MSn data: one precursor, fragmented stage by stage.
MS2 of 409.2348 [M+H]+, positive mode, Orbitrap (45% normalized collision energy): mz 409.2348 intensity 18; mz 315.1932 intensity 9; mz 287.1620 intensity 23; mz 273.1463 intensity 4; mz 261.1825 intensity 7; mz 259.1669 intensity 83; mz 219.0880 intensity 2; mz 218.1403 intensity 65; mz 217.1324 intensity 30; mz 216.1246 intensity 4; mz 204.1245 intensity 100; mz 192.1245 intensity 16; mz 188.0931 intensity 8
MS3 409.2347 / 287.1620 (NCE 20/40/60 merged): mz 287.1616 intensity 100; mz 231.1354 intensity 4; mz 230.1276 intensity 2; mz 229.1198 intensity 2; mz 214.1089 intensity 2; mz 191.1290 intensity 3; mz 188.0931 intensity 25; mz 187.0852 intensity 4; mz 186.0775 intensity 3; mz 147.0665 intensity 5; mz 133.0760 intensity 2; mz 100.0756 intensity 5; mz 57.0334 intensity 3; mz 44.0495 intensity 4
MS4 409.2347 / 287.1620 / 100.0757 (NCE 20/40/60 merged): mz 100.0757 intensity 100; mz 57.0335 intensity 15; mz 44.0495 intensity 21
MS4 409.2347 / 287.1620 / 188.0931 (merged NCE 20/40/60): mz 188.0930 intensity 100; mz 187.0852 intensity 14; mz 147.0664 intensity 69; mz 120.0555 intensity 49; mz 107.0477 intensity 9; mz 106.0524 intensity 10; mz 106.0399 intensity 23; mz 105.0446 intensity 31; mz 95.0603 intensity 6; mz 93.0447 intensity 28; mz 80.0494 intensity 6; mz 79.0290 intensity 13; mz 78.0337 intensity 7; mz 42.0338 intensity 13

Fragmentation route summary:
C22H29N6O2+, minus C8H10O gives C14H19N6O+, minus C9H9N5 gives C5H10NO+
C22H29N6O2+, minus C8H10O gives C14H19N6O+, minus C5H9NO gives C9H10N5+
Q: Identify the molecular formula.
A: C22H28N6O2
Q: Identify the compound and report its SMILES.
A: CCCc1cc(N2CCN(C(=O)C(C)Oc3ccccc3)CC2)nc2nnc(C)n12
Q: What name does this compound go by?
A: 1-(4-{3-METHYL-5-PROPYL-[1,2,4]TRIAZOLO[4,3-A]PYRIMIDIN-7-YL}PIPERAZIN-1-YL)-2-PHENOXYPROPAN-1-ONE
